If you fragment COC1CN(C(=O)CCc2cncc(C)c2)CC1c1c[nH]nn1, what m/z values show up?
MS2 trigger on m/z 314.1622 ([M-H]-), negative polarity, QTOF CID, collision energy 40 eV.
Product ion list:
strong (>30%): 167.094
medium (5-30%): 108.057 135.067
weak (<5%): 107.061
CCS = 176.0
